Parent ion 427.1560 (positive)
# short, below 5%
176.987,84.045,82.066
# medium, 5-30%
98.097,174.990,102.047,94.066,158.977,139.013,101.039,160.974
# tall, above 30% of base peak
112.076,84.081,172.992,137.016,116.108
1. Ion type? [M+H]+
2. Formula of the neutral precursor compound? C21H28Cl2N2O3
3. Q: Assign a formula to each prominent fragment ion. 172.992 C8H7Cl2+; 137.016 C8H6Cl+; 116.108 C6H14NO+; 112.076 C6H10NO+; 102.047 C8H6+; 98.097 C6H12N+; 94.066 C6H8N+; 84.081 C5H10N+
4. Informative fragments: 84.081 = tetrahydropyridinium (piperidine type)
5. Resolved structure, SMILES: CC1CN(C(=O)C2CCN(C(=O)CCc3cccc(Cl)c3Cl)CC2)CC(C)O1
6. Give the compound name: 3-(2,3-dichlorophenyl)-1-[4-(2,6-dimethylmorpholine-4-carbonyl)piperidin-1-yl]propan-1-one
7. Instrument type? Bruker timsTOF Pro 2
8. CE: 60 eV
9. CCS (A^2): 202.3
